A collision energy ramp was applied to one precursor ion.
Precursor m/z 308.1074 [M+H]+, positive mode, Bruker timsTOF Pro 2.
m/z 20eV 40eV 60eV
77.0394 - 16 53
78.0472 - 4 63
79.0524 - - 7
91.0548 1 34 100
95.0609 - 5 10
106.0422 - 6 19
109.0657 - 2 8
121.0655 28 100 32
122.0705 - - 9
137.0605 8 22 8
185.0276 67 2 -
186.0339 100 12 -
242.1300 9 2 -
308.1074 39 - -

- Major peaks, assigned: 185.0276 C8H9O3S+, 121.0655 C8H9O+, 95.0609 C5H7N2+, 91.0548 C7H7+, 78.0472 C6H6+, 77.0394 C6H5+
- Suggest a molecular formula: C14H17N3O3S
- Annotation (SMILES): COc1ccc(S(=O)(=O)NCc2nccc(C)n2)c(C)c1
- Identify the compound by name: 4-methoxy-2-methyl-N-[(4-methylpyrimidin-2-yl)methyl]benzene-1-sulfonamide
